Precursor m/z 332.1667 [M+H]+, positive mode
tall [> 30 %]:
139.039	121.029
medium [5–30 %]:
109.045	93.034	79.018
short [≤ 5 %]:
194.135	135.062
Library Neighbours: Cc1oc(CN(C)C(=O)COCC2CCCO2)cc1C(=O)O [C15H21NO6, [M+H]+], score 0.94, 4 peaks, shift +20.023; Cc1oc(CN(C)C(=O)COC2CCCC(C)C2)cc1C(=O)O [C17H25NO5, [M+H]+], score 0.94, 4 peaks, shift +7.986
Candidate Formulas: C14H25F4NOS (+0.4 ppm), C12H28ClFN3O2P (+0.8 ppm), C10H25N3O9 (+1.0 ppm), C19H22FNO3 (+3.2 ppm), C13H27ClFNO5 (+9.8 ppm); 39 CHNOPSFCl formulas within 10 ppm
Formula: C19H22FNO3
Smiles: C(c1cc(C(=O)O)c(C)o1)N1CCC(Cc2ccccc2F)CC1
Instrument: Bruker timsTOF Pro 2
Collision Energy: 60 eV
Ccs: 186.7
